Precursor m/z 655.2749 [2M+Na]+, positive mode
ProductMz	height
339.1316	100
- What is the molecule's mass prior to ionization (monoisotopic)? 316.1423
- Anyone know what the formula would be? C17H20N2O4
- Annotated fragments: 339.1316 C17H20N2NaO4+
- Instrument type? Bruker timsTOF Pro 2
- Which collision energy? stepped 20/40/60 eV
- CCS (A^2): 250.6
